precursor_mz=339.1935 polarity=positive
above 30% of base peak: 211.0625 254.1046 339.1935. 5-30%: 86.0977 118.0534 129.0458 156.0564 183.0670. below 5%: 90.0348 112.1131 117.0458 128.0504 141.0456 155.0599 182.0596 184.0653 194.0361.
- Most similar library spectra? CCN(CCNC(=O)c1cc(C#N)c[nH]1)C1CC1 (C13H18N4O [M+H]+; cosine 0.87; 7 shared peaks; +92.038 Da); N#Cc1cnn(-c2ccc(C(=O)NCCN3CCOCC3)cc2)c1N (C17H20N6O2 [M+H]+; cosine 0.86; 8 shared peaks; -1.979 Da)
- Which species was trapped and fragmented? [M+H]+
- Neutral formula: C18H22N6O
- Assigned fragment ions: 254.1046 C13H12N5O+, 211.0625 C11H7N4O+, 183.0670 C10H7N4+, 156.0564 C9H6N3+, 86.0977 C5H12N+
- Neutral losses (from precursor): C5H11N (piperidine) to 254.1046
- Annotated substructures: amide, tertiary amine, nitrile, benzene ring, piperidine, pyrazole
- Resolved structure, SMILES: N#Cc1cnn(-c2ccc(C(=O)NCCN3CCCCC3)cc2)c1N
- Instrument: Bruker timsTOF Pro 2
- Which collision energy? stepped 20/40/60 eV
- CCS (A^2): 194.0
